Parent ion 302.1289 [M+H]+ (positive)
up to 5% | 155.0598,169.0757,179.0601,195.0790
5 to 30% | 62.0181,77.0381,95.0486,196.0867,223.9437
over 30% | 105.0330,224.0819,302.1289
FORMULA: C19H15N3O
FRAGMENTS: 224.0819 C13H10N3O+; 196.0867 C12H10N3+; 169.0757 C11H9N2+; 105.0330 C7H5O+; 77.0381 C6H5+
DIAGNOSTIC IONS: 105.0330 = benzoyl, 77.0381 = phenyl
NAME: 4-amino-5-benzoyl-2-methyl-1-phenyl-1H-pyrrole-3-carbonitrile
SMILES: Cc1c(C#N)c(N)c(C(=O)c2ccccc2)n1-c1ccccc1
INSTRUMENT: Orbitrap ID-X
COLLISION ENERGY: stepped or merged NCE 20/45/60
